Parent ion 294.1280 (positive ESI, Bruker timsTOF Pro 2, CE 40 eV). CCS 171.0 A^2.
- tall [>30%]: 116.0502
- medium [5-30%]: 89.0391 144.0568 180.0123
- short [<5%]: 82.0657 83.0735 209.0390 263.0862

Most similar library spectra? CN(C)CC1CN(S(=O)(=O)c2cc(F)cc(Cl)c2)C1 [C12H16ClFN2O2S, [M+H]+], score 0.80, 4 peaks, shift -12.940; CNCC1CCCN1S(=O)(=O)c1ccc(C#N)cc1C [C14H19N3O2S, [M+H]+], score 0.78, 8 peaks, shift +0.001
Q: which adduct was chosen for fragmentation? [M+H]+
Anyone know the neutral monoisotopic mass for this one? 293.1198
Possible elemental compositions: C22H15N (+0.9 ppm), C14H19N3O2S (+3.2 ppm), C9H20ClN7S (+6.1 ppm), C9H19F4N3OS (+7.6 ppm); 28 CHNOPSFCl formulas within 10 ppm
What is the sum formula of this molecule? C14H19N3O2S
Which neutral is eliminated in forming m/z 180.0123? C6H14N2
Elucidated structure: CNC1CCN(S(=O)(=O)c2cc(C#N)ccc2C)CC1
